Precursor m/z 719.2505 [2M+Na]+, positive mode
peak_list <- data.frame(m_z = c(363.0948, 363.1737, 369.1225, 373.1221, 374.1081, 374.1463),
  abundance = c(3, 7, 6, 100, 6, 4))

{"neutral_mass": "348.1310", "formula": "C16H15F3N6", "instrument": "Bruker timsTOF Pro 2", "collision_energy": "20 eV", "ccs": "262.8"}
